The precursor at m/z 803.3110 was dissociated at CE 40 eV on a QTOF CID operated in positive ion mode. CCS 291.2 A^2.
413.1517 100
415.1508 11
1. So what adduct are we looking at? [2M+Na]+
2. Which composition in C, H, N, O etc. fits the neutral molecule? C20H26N2O4S
